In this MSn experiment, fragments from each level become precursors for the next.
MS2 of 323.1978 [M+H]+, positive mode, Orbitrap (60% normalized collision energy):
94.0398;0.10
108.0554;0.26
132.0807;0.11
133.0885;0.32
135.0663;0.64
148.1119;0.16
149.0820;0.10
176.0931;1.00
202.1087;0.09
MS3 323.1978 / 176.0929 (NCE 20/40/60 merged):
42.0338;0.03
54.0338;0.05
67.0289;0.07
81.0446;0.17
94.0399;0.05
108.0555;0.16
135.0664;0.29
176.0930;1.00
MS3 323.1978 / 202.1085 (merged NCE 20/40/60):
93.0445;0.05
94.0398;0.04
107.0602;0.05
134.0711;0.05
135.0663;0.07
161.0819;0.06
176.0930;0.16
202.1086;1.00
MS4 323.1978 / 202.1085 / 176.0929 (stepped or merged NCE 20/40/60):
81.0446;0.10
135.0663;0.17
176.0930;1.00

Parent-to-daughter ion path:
C18H23N6+, minus C10H13N gives C8H10N5+
C18H23N6+, minus C8H11N gives C10H12N5+, minus C2H2 gives C8H10N5+
Q: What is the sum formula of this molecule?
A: C18H22N6
Q: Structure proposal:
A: Cc1cccc(N2CCN(c3nccn4c(C)nnc34)CC2)c1C
